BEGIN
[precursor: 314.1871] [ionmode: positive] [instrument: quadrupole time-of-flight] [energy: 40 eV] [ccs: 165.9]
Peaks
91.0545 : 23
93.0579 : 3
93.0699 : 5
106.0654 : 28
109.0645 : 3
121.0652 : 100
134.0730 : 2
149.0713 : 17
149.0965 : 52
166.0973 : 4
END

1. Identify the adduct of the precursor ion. [M+H]+
2. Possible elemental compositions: C9H25FN7O2P (+2.2 ppm), C18H23N3O2 (+2.5 ppm), C10H27N5O4S (+4.6 ppm), C11H20FN9O (+7.5 ppm); 25 CHNOPSFCl formulas within 10 ppm
3. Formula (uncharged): C18H23N3O2
4. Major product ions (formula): 166.0973 C8H12N3O+; 149.0965 C10H13O+; 149.0713 C8H9N2O+; 106.0654 C7H8N+; 91.0545 C7H7+
5. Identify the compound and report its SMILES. COc1ccccc1C(C)(C)NC(=O)NCCc1cccnc1
6. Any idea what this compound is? 3-[2-(2-methoxyphenyl)propan-2-yl]-1-[2-(pyridin-3-yl)ethyl]urea
